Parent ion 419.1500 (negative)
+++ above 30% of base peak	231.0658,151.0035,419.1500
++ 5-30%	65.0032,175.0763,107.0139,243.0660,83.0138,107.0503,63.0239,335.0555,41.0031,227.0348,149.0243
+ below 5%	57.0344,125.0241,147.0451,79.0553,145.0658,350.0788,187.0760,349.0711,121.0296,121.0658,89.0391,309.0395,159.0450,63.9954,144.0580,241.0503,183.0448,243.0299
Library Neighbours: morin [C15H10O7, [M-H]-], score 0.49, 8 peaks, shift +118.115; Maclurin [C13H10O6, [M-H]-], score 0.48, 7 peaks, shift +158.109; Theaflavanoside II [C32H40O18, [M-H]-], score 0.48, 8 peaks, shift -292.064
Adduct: [M-H]-
Neutral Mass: 420.1573
Formula: C25H24O6
Precursor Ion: C25H23O6-
Fragments: 243.0660 C14H11O4-, 231.0658 C13H11O4-, 175.0763 C11H11O2-, 151.0035 C7H3O4-, 107.0139 C6H3O2-
Diagnostic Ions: 151.0035 = flavonoid A-ring RDA ion (1,3A-)
Name: Kuwanon A
Smiles: CC(C)=CCc1c(-c2ccc(O)c3c2OC(C)(C)C=C3)oc2cc(O)cc(O)c2c1=O
Main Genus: Morus
Instrument: Orbitrap ID-X, MSn scans merged into one pseudo-MS2
Collision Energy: stepped or merged NCE 20/40/45/60
